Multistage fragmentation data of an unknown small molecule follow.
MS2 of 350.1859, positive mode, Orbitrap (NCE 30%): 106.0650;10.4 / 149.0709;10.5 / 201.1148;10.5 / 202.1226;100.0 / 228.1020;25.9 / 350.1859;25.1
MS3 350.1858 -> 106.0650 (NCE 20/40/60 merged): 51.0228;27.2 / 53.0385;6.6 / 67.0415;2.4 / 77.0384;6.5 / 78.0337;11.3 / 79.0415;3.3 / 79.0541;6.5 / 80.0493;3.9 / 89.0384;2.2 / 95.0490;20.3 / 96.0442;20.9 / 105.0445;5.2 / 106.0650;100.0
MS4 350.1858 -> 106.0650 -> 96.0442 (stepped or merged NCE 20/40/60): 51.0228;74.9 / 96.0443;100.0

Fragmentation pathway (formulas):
C21H24N3O2+ -(C14H16N2O2)-> C7H8N+
Adduct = [M+H]+
Formula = C21H23N3O2
Smiles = CCn1cc(-c2ccc(OC)cc2)cc1C(=O)NC(C)c1cccnc1
Name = 1-ETHYL-4-(4-METHOXYPHENYL)-N-[1-(PYRIDIN-3-YL)ETHYL]-1H-PYRROLE-2-CARBOXAMIDE
